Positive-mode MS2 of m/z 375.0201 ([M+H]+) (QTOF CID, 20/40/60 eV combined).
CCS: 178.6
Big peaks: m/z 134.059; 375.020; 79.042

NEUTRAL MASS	374.0119
CANDIDATE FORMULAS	C13H9F3N4O2S2 (+2.5 ppm), C12H5F3N4O7 (+4.8 ppm), C12H17ClFO6PS (-7.4 ppm); 199 CHNOPSFCl formulas within 10 ppm
FORMULA	C13H9F3N4O2S2
SMILES	c1ccn2c(NS(=O)(=O)c3ccc(SC(F)(F)F)cc3)nnc2c1
NAME	N-{[1,2,4]triazolo[4,3-a]pyridin-3-yl}-4-[(trifluoromethyl)sulfanyl]benzene-1-sulfonamide
